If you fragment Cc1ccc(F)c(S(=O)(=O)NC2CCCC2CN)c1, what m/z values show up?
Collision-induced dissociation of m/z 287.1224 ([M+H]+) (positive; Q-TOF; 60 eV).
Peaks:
77.0391 9
79.0548 19
81.0704 16
83.0297 59
89.0391 6
109.0453 100
